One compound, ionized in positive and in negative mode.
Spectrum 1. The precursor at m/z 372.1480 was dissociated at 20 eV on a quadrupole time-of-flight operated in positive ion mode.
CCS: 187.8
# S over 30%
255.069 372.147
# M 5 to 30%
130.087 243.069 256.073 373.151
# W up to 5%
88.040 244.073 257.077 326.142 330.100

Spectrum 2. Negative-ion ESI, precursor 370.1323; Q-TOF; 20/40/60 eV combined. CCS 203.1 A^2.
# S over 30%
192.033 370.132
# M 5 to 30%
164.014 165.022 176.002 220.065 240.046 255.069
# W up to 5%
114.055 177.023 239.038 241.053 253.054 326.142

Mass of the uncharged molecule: 371.1407 from 372.1480 as [M+H]+; 371.1396 from 370.1323 as [M-H]-.
{"formula": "C20H22ClN3O2", "fragments": "from the [M-H]- precursor, 255.069 C15H12ClN2-, 241.053 C14H10ClN2-, 220.065 C11H11ClN3-, 192.033 C9H7ClN3-, 165.022 C8H6ClN2-", "smiles": "CC(C)N(CC(=O)O)Cc1nc2cc(Cl)ccc2n1Cc1ccccc1"}
